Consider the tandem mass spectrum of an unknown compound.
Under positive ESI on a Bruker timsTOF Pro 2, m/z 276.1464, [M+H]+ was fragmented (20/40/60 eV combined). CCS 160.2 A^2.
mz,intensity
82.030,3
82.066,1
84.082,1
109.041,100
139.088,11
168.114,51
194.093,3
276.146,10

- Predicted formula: C13H17N5O2
- Proposed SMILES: Cc1noc(C2CCCN(C(=O)c3cn[nH]c3C)C2)n1
